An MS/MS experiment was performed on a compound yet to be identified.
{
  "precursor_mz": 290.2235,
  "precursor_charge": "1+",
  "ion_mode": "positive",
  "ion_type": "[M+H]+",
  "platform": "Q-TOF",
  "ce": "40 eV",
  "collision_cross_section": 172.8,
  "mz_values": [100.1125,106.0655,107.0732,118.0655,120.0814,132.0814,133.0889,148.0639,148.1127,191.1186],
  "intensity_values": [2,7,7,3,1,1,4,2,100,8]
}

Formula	C17H27N3O
Groups	urea, pyridine
Smiles	CCC1(C)CN(C(=O)NC(c2ncccc2C)C(C)C)C1
Name	3-ethyl-3-methyl-N-[2-methyl-1-(3-methylpyridin-2-yl)propyl]azetidine-1-carboxamide
